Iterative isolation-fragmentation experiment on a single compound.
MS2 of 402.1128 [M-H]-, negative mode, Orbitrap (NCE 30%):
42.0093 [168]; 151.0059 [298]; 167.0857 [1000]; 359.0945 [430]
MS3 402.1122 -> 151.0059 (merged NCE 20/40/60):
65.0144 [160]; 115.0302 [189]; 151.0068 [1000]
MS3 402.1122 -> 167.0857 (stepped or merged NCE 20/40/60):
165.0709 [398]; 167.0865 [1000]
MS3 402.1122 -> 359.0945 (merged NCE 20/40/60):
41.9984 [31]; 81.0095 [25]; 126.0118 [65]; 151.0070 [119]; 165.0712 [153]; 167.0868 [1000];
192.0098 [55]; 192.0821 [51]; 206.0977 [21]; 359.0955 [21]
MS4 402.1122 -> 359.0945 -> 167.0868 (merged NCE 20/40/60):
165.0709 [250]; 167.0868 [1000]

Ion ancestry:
C22H17ClN5O- -(C9H6ClN5O)-> C13H11-
Formula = C22H18ClN5O
Smiles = O=C(NCc1nnnn1-c1ccc(Cl)cc1)C(c1ccccc1)c1ccccc1
